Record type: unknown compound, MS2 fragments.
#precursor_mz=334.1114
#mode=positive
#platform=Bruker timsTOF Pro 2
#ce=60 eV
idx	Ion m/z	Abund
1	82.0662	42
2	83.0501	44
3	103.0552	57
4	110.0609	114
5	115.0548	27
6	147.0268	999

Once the [M+H]+ adduct is accounted for, M = 334.1114 - 1.0073 = 333.1041 Da.
Of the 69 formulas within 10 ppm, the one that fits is C17H19NO4S (+1.9 ppm, RDBE 9).
Peak-by-peak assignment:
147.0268 C9H7S+, loss of C8H13NO4
110.0609 C6H8NO+, loss of C11H12O3S
83.0501 C5H7O+, loss of C12H13NO3S
82.0662 C5H8N+, loss of C12H12O4S
Suggested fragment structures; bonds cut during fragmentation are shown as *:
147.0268 *Cc1csc2ccccc12
110.0609 *N1CCC(*)(COC)C1
Taken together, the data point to 1-[2-(1-benzothiophen-3-yl)acetyl]-3-(methoxymethyl)pyrrolidine-3-carboxylic acid (C17H19NO4S; COCC1(C(=O)O)CCN(C(=O)Cc2csc3ccccc23)C1).
